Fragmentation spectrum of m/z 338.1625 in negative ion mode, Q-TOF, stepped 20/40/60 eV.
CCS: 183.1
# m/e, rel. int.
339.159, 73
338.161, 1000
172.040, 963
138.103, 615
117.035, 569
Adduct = [M-H]-
Formula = C18H21N5O2
Smiles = O=C(NCc1coc2ccccc12)N1CCC(Cn2cnnc2)CC1
Name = N-[(1-benzofuran-3-yl)methyl]-4-[(4H-1,2,4-triazol-4-yl)methyl]piperidine-1-carboxamide
